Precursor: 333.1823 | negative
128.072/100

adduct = [M-H]-
neutral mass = 334.1893
formula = C18H26N2O4
precursor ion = C18H25N2O4-
fragments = 128.072 C6H10NO2-
smiles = CC(C)c1ccccc1OCCNC(=O)N1CCCC(C(=O)O)C1
instrument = Bruker timsTOF Pro 2
collision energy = 40 eV
ccs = 187.6
